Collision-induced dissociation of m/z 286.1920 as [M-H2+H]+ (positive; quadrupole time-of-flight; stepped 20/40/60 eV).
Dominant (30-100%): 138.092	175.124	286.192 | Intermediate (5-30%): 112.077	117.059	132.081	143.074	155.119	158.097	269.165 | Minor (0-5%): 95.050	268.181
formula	C17H25N3O
name	3-amino-N-[2-(2-methyl-2,3-dihydro-1H-indol-1-yl)ethyl]cyclopentane-1-carboxamide
smiles	C(CN1c2ccccc2CC1C)NC(=O)C1CCC(N)C1
